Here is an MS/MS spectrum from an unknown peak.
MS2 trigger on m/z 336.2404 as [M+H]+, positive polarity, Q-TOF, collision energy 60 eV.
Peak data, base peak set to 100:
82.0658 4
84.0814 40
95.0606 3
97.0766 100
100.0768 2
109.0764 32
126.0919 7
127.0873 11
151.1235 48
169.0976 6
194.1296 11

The [M+H]+ assignment implies a neutral mass of 336.2404 - 1.0073 = 335.2331 Da.
Mass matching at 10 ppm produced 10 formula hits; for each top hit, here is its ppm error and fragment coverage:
C14H30FN5O3 -0.4 ppm, 66%
C17H29N5O2 +3.0 ppm, 100%
C12H27F2N9 -7.8 ppm, 89%
C22H29N3 -9.0 ppm, 86%
Peak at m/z 127.0873: consistent with C6H11N2O+ from C17H29N5O2, impossible for C12H27F2N9.
The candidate C17H29N5O2 wins on explained fragment intensity; error +3.0 ppm, RDBE 6.
Key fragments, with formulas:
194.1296 C10H16N3O+, loss of C7H14N2O
151.1235 C9H15N2+, loss of C8H15N3O2
109.0764 C6H9N2+, loss of C11H21N3O2
97.0766 C5H9N2+, loss of C12H21N3O2
84.0814 C5H10N+, loss of C12H20N4O2; tetrahydropyridinium (piperidine type)
It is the C17H29N5O2 compound drawn as CC(=O)NC1CCCN(C(=O)NCC(C)Cn2nc(C)cc2C)C1.
